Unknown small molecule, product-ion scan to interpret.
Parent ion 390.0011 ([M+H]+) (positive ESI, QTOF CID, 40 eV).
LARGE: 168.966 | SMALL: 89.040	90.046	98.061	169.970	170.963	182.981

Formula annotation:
C14H16BrNO5S
Proposed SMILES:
O=C(O)C1CCN(C(=O)CS(=O)(=O)Cc2ccc(Br)cc2)C1
